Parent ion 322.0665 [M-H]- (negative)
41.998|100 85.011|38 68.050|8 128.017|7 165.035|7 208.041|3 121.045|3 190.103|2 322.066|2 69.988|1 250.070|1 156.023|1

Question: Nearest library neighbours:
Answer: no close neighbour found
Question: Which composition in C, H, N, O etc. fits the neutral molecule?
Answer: C14H14FN3O3S
Question: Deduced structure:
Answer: c1cc(F)ccc1C(CC(=O)O)NC(=O)c1snnc1CC
Question: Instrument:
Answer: Orbitrap ID-X
Question: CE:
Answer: 30% (normalized)
